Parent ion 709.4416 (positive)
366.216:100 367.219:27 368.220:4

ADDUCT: [2M+Na]+
FORMULA: C20H29N3O2
PRECURSOR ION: C40H58N6NaO4+
INSTRUMENT: Bruker timsTOF Pro 2
COLLISION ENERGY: 40 eV
CCS: 270.8
